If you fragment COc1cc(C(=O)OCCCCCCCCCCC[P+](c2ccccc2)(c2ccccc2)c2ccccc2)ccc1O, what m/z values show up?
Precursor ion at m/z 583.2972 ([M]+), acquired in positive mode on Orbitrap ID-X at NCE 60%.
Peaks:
185.0517  12; 199.0673  17; 262.0909  100; 263.0992  13; 275.0991  48; 289.1148  57; 331.1615  12; 415.2556  63
